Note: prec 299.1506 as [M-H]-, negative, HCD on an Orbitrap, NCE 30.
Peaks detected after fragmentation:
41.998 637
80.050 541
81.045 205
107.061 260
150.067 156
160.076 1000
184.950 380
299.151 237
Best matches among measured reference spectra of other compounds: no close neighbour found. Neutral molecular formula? C16H20N4O2. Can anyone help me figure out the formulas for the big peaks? 160.076 C10H10NO-; 150.067 C7H8N3O-; 81.045 C4H5N2-; 80.050 C5H6N-; 41.998 CNO-. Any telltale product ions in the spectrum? 41.998 = cyanate. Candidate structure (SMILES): COc1cccc(N2CCN(C(=O)c3[nH]ncc3C)CC2)c1.
